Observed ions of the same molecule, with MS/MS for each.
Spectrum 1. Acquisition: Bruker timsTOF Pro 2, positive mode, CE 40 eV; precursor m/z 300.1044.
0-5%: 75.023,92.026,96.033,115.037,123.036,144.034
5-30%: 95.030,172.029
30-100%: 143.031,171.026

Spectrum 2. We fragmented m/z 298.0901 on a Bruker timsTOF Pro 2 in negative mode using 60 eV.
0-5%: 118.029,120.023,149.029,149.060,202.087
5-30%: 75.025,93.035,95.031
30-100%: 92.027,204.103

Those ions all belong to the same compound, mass 299.0971 from 300.1044 as [M+H]+, 299.0974 from 298.0901 as [M-H]-.
- Give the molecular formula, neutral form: C14H15F2NO4
- Fragment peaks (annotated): from the [M+H]+ precursor, 171.026 C8H5F2O2+; 143.031 C7H5F2O+; 115.037 C6H5F2+; 95.030 C6H4F+
- What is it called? 1-[3-(difluoromethoxy)benzoyl]piperidine-4-carboxylic acid
- Write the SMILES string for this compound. O=C(O)C1CCN(C(=O)c2cccc(OC(F)F)c2)CC1
